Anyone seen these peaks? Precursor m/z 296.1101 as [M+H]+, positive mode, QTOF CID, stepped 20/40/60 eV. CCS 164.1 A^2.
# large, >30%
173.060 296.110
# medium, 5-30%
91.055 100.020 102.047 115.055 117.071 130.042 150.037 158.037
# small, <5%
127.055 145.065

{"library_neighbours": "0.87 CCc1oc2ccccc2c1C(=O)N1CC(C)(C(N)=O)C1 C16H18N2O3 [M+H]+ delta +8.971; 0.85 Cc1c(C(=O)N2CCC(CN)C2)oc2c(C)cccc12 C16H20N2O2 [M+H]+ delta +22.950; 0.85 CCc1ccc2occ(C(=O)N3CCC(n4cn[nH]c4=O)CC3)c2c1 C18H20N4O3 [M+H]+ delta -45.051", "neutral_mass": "295.1020", "candidate_formulas": "C6H17F3N5O3P (+2.4 ppm), C15H15F2NO3 (+2.8 ppm), C14H17NO6 (-9.4 ppm); 32 CHNOPSFCl formulas within 10 ppm", "formula": "C15H15F2NO3", "groups": "amide, alcohol, benzene ring, furan", "smiles": "CCc1oc2ccccc2c1C(=O)N1CC(O)(C(F)F)C1"}
